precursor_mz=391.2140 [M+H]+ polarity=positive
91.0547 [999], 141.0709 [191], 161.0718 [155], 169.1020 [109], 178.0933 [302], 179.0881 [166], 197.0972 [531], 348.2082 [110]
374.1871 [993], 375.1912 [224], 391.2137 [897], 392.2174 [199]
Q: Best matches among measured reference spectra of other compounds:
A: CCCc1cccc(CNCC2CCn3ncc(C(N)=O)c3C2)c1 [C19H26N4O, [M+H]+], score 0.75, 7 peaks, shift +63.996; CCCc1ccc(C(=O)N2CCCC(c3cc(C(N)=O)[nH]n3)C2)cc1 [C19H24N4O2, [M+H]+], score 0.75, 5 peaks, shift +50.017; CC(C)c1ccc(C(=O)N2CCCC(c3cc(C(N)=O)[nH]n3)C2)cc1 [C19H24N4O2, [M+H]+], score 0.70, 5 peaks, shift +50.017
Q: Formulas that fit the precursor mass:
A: C19H35Cl2F3 (-0.2 ppm), C15H30F4N4OS (-2.4 ppm), C14H28FN8O2P (+2.7 ppm), C23H26N4O2 (+2.9 ppm), C20H30ClF3N2 (+4.5 ppm); 76 CHNOPSFCl formulas within 10 ppm
Q: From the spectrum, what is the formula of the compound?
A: C23H26N4O2
Q: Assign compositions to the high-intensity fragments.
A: 374.1871 C23H24N3O2+; 197.0972 C14H13O+; 179.0881 C14H11+; 141.0709 C11H9+; 91.0547 C7H7+
Q: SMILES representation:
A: NC(=O)c1cnn2c1CC(CNCc1cccc(OCc3ccccc3)c1)CC2
Q: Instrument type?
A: Bruker timsTOF Pro 2
Q: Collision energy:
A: 20/40/60 eV combined
Q: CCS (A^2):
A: 191.8
